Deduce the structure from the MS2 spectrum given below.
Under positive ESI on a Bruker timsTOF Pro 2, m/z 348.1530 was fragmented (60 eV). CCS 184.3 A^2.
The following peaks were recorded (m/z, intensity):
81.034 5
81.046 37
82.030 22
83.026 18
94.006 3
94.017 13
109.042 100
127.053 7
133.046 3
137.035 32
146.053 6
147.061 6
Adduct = [M+H]+
Formula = C18H19F2N3O2
Rdbe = 10
Groups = amide, methoxy, benzene ring, piperidine, aryl fluoride
Smiles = COc1ccc(C(=O)N2CCC(C(F)c3ccccc3F)CC2)nn1
